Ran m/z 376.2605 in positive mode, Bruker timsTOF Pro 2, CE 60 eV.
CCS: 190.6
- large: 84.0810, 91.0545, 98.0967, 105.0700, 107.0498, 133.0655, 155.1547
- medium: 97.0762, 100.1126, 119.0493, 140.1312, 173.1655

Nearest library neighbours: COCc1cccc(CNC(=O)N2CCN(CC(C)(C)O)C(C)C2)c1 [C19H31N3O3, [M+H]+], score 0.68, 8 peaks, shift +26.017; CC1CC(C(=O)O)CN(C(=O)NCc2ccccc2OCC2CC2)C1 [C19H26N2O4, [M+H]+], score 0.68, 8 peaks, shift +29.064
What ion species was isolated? [M+H]+
Monoisotopic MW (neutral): 375.2522
Which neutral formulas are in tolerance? C20H38ClNO3 (-2.1 ppm), C21H33N3O3 (+2.7 ppm), C11H31F2N9O3 (+3.8 ppm), C19H30FN7 (-3.9 ppm); 22 CHNOPSFCl formulas within 10 ppm
Neutral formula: C21H33N3O3
Anything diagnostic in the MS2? 91.0545 = benzyl/tropylium
Structure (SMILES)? CC1CN(C(=O)NCc2ccccc2OCC2CC2)CCN1CC(C)(C)O
